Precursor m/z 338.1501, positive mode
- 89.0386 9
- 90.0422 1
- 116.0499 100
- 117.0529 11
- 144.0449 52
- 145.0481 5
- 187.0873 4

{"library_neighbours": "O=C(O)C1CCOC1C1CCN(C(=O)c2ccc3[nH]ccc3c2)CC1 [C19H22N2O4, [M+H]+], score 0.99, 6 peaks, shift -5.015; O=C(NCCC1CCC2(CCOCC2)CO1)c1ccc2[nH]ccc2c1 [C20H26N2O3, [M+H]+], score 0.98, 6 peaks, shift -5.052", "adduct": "[M+H]+", "candidate_formulas": "C19H19N3O3 (+0.5 ppm), C12H19N9OS (-1.5 ppm), C13H25Cl2N5O (-2.3 ppm), C18H24ClNO3 (-4.9 ppm), C15H25ClFNO4 (-8.3 ppm); 51 CHNOPSFCl formulas within 10 ppm", "formula": "C19H19N3O3", "smiles": "CC(=O)Nc1cccc(OCCNC(=O)c2ccc3cc[nH]c3c2)c1", "instrument": "Bruker timsTOF Pro 2", "collision_energy": "60 eV", "ccs": "171.8"}
